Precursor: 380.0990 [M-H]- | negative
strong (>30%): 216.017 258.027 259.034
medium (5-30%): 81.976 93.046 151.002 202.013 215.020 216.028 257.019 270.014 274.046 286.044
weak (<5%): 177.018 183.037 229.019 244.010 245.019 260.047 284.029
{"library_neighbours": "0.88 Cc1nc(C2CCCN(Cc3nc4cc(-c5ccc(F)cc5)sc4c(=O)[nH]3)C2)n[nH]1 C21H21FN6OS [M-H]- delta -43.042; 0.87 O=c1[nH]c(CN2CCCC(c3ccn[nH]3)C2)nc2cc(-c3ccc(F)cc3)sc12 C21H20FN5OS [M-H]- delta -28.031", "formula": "C19H16FN5OS", "precursor_ion": "C19H15FN5OS-", "fragments": "274.046 C13H9FN3OS-; 270.014 C13H5FN3OS-; 257.019 C13H6FN2OS-; 216.017 C11H5FN2S-; 93.046 C5H5N2-", "smiles": "n1c(CN2CCc3cn[nH]c3C2)[nH]c(=O)c2sc(-c3ccc(F)cc3)cc12", "instrument": "Bruker timsTOF Pro 2", "collision_energy": "60 eV", "ccs": "197.2"}
